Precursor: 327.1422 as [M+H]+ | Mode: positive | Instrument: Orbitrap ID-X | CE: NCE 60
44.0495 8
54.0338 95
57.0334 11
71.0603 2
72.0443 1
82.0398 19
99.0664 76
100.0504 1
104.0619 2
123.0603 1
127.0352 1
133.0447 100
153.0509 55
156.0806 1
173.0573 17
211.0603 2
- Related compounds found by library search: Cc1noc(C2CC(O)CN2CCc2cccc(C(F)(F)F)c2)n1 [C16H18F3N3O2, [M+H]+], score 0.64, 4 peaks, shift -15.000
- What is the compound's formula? C15H17F3N4O
- Please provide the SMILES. CCC(=O)NCc1cn(C(C)c2ccc(C(F)(F)F)cc2)nn1
